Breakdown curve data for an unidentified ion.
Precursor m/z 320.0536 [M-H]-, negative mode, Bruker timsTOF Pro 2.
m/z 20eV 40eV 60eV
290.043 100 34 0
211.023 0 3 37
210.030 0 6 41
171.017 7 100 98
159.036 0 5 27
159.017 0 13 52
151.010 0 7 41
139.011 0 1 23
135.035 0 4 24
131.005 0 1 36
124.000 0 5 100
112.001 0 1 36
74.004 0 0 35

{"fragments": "290.043 C10H8ClF3N5-; 171.017 C7H2F3N2-; 159.017 C6H2F3N2-; 139.011 C6HF2N2-; 74.004 C5N-", "formula": "C11H11ClF3N5O", "smiles": "Clc1cc(C(F)(F)F)cnc1NC(CO)c1nncn1C"}
